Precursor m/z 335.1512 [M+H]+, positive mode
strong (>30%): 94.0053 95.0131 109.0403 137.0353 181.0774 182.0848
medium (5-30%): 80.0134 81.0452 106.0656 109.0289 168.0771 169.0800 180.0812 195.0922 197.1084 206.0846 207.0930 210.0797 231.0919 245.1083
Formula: C19H18N4O2
Name: 1-methyl-N-{2-[methyl(phenyl)amino]phenyl}-6-oxo-1,6-dihydropyridazine-3-carboxamide
Smiles: CN(c1ccccc1)c1ccccc1NC(=O)c1ccc(=O)n(C)n1
Instrument: Bruker timsTOF Pro 2
Collision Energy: 60 eV
Ccs: 179.9
